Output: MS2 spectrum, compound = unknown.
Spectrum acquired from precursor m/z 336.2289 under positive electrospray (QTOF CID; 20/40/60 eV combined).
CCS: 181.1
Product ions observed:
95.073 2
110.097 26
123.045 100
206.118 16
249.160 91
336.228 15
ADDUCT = [M+H]+
PRECURSOR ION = C18H30N3O3+
FORMULA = C18H29N3O3
GROUPS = amide, tertiary amine, piperidine, morpholine, furan
SMILES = Cc1cc(C)c(C(=O)NCC2(N3CCOCC3)CCN(C)CC2)o1
